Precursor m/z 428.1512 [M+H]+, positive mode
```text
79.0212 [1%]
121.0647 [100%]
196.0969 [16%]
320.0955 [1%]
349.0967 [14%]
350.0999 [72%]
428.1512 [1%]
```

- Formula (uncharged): C23H25NO5S
- Are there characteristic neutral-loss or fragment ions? 121.0647 = methoxybenzyl
- Putative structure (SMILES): c1csc(CC(=O)N(Cc2ccc(OC)cc2)c2cc(OC)c(OC)c(OC)c2)c1
- Known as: VII-31
- Which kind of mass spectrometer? Orbitrap ID-X
- CE: NCE 15
